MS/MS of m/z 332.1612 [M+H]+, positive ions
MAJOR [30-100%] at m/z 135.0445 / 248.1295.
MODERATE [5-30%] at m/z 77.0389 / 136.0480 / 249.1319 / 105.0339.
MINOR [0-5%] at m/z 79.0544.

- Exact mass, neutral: 331.1532
- Formulas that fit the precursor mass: C17H21N3O4 (+2.2 ppm), C15H26NO5P (-2.8 ppm), C15H26FN3S2 (-3.9 ppm), C14H25ClF3NO2 (+4.0 ppm), C12H27F2N3OS2 (-7.4 ppm); 44 CHNOPSFCl formulas within 10 ppm
- What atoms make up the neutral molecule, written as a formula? C17H21N3O4
- Canonical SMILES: Cc1noc(C(NCc2cccc3c2OCO3)C2CCOCC2)n1
- Which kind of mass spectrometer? Bruker timsTOF Pro 2
- Collision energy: stepped 20/40/60 eV
- CCS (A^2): 173.8
